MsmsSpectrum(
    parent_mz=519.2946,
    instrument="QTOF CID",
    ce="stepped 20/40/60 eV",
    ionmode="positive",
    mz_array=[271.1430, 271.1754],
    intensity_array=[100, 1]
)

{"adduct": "[2M+Na]+", "neutral_mass": "248.1525", "formula": "C14H20N2O2"}
